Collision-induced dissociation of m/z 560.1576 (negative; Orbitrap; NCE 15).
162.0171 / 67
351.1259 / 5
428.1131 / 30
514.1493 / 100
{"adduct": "[M+HCOO]-", "candidate_formulas": "C13H34ClN7O8S2 (-0.9 ppm), C24H26ClF4N3O3 (-0.9 ppm), C27H25ClF3N3O2 (+1.3 ppm); 206 CHNOPSFCl formulas within 5 ppm", "formula": "C27H25ClF3N3O2", "fragments": "514.1493 C27H24ClF3N3O2-, 351.1259 C21H20ClN2O-, 162.0171 C6H3F3NO-", "smiles": "CC(NC(=O)C(C)(C)Oc1ccc(C(F)(F)F)cn1)C(Cc1ccc(Cl)cc1)c1cccc(C#N)c1"}
